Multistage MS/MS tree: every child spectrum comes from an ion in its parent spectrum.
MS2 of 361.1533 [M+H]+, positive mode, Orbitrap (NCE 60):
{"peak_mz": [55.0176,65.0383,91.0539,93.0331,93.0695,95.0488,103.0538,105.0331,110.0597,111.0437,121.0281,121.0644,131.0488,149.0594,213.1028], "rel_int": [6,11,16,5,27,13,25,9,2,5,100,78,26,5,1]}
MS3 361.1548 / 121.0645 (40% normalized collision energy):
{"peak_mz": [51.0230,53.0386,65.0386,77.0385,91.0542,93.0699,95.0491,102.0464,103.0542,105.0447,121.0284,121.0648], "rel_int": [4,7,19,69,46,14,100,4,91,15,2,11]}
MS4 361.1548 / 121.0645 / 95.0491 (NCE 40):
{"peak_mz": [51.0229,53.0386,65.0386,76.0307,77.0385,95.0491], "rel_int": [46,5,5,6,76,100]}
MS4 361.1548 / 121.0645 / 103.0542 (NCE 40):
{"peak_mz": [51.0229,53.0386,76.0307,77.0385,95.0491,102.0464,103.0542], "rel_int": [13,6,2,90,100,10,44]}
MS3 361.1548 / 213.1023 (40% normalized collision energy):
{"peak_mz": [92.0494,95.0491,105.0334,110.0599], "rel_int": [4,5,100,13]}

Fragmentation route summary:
C22H21N2O3+, minus C14H12N2O2 gives C8H9O+, minus C2H2 gives C6H7O+
C22H21N2O3+, minus C14H12N2O2 gives C8H9O+, minus H2O gives C8H7+
C22H21N2O3+, minus C9H8O2 gives C13H13N2O+
Q: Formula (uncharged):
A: C22H20N2O3
Q: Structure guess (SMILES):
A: CCOc1ccccc1C(=O)Nc1cccc(NC(=O)c2ccccc2)c1
